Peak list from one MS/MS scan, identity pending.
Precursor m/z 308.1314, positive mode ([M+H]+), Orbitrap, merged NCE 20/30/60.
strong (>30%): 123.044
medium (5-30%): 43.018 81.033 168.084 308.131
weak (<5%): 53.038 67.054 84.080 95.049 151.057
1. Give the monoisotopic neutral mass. 307.1242
2. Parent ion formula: C16H22NO3S+
3. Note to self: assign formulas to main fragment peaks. 168.084 C9H14NS+; 123.044 C7H7O2+; 81.033 C5H5O+; 53.038 C4H5+; 43.018 C2H3O+
4. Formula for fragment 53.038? C4H5+
5. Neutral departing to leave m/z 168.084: C7H8O3
6. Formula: C16H21NO3S
7. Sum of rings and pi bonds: 7
8. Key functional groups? amide; alcohol; furan; thiophene
9. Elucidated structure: Cc1cc(C(=O)NCCC(CCO)c2cccs2)c(C)o1
